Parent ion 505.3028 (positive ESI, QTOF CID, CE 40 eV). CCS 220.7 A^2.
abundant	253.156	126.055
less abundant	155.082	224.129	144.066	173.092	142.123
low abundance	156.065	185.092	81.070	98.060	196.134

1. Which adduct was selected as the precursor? [2M+H]+
2. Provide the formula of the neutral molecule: C13H20N2O3
3. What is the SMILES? O=C1CC(C(=O)N2CCOCC2C2CCC2)CN1
